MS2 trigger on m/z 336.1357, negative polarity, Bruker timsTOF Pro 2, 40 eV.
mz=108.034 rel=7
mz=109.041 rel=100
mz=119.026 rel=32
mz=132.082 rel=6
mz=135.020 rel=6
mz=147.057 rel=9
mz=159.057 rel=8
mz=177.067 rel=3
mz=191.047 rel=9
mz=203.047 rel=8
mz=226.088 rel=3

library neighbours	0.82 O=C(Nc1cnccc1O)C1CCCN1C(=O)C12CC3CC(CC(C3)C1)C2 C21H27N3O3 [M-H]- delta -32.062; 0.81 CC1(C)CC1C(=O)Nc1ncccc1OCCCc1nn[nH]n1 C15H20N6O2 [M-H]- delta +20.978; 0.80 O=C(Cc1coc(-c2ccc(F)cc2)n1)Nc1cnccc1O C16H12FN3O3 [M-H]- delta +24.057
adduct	[M-H]-
candidate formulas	C19H19N3O3 (+1.0 ppm), C18H24ClNO3 (-4.4 ppm), C12H24FN5OS2 (+7.0 ppm); 50 CHNOPSFCl formulas within 10 ppm
formula	C19H19N3O3
precursor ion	C19H18N3O3-
rdbe	12
smiles	O=C(Nc1cnccc1O)C1CC(=O)N(c2ccc3c(c2)CCC3)C1
name	1-(2,3-dihydro-1H-inden-5-yl)-N-(4-hydroxypyridin-3-yl)-5-oxopyrrolidine-3-carboxamide
